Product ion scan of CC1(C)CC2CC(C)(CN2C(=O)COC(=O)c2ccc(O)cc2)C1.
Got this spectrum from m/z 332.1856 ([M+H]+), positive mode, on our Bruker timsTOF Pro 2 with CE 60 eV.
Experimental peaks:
<mz>65.0386 81.0698 93.0336 95.0855 121.0287 137.1329 212.1650</mz>
<RelativeIntensity>0.116 0.086 0.567 0.126 1.000 0.049 0.065</RelativeIntensity>
Collision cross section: 181.6
